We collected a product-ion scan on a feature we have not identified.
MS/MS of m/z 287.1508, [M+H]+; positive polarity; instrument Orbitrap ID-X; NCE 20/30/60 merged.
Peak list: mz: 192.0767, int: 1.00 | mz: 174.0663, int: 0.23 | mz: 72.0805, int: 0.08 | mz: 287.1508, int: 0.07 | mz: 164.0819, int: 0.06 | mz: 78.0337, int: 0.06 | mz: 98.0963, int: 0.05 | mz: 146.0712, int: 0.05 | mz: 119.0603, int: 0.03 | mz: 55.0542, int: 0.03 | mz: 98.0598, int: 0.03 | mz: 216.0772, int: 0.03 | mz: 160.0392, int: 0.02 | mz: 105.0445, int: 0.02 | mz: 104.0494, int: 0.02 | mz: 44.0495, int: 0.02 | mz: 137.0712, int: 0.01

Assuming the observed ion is [M+H]+, M is 287.1508 - 1.0073 = 286.1435 Da.
Tolerance 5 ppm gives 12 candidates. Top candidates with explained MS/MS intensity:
C8H18N10S -0.5 ppm, 81%
C7H20ClFN8O +0.9 ppm, 30%
C10H21F3N4S -1.3 ppm, 69%
C15H18N4O2 +1.9 ppm, 100%
C10H19ClN8 +4.9 ppm, 94%
Alternative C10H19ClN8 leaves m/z 98.0598 unexplained; C15H18N4O2 annotates it as C5H8NO+.
best_formula=C15H18N4O2 ppm_error=+1.9 rdbe=9
Peak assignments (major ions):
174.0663 C9H8N3O+, loss of C6H11NO
146.0712 C8H8N3+, loss of C7H11NO2
98.0963 C6H12N+, loss of C9H7N3O2
78.0337 C5H4N+, loss of C10H15N3O2
72.0805 C4H10N+, loss of C11H9N3O2
Solution: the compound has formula C15H18N4O2 and SMILES Cc1cc(C)n2ncc(C(=O)N3CCOCC34CC4)c2n1.
